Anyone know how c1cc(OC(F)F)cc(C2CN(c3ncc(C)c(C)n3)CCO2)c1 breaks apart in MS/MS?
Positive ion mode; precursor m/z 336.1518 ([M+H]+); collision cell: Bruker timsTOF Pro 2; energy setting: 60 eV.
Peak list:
| Product m/z | Int. | label |
| --- | --- | --- |
| 80.050 | 42 |  |
| 107.061 | 63 | C6H7N2+ |
| 143.061 | 22 | C9H7N2+ |
| 148.087 | 100 | C8H10N3+ |
| 150.103 | 44 | C8H12N3+ |
| 168.068 | 23 |  |
| 182.085 | 33 |  |
| 223.111 | 26 |  |
